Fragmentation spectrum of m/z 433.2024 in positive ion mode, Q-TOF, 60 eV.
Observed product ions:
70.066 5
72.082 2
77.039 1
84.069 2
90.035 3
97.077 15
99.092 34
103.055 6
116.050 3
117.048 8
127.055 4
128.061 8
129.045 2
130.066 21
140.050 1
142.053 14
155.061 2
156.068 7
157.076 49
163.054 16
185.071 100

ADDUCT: [M+H]+
FORMULA: C20H28N6O3S
SMILES: N1(C)CCN(S(=O)(=O)N2CCN(C(=O)c3ccc(-n4cc(C)cn4)cc3)CC2)CC1
NAME: 1-methyl-4-({4-[4-(4-methyl-1H-pyrazol-1-yl)benzoyl]piperazin-1-yl}sulfonyl)piperazine
